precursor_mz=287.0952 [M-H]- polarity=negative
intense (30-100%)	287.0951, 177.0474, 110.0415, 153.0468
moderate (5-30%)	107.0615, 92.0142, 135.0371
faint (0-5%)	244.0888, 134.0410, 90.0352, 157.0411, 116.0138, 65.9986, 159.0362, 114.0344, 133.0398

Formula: C14H13FN4O2
Fragments: 153.0468 C7H6FN2O-; 135.0371 C7H4FN2-; 110.0415 C6H5FN-; 107.0615 C6H7N2-; 92.0142 C5H2NO-
Rdbe: 10
Name: N-(4-carbamoyl-3-fluorophenyl)-5-cyclopropyl-1H-pyrazole-3-carboxamide
Smiles: C1CC1c1cc(C(=O)Nc2ccc(C(N)=O)c(F)c2)n[nH]1
Instrument: Bruker timsTOF Pro 2
Collision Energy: 20/40/60 eV combined
Ccs: 168.3
